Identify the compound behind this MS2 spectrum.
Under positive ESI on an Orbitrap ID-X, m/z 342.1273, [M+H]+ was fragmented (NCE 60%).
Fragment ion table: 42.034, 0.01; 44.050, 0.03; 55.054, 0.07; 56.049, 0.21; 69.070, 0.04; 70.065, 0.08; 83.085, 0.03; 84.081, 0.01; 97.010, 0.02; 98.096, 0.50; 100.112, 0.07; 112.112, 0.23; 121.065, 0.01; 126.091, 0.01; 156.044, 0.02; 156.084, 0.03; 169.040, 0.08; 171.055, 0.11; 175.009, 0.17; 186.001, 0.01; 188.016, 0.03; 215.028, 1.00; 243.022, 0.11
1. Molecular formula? C18H19N3O2S
2. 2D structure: CC1CCN(C(=O)CSc2ncnc3c2oc2ccccc23)CC1
